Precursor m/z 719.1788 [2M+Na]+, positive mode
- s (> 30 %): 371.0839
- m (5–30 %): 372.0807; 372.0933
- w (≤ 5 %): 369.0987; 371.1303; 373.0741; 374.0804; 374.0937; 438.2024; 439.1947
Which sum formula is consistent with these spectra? C17H17FN2O3S. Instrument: Bruker timsTOF Pro 2. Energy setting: 40 eV. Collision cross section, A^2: 250.3.
